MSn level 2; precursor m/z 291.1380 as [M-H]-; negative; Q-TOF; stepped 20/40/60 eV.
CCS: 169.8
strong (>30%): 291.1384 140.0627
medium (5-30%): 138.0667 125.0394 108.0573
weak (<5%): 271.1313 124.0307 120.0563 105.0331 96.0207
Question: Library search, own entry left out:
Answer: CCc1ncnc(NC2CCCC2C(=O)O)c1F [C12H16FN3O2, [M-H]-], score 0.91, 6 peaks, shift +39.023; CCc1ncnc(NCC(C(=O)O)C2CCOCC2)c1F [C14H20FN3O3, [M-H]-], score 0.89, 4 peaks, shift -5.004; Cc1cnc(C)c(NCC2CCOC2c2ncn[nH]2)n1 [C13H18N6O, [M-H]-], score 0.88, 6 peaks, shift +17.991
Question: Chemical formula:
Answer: C13H17FN6O
Question: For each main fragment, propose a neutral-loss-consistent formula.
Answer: 271.1313 C13H15N6O-; 140.0627 C6H7FN3-; 138.0667 C6H8N3O-; 120.0563 C6H6N3-; 108.0573 C5H6N3-
Question: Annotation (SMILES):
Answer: CCc1ncnc(NCC2CCOC2c2ncn[nH]2)c1F
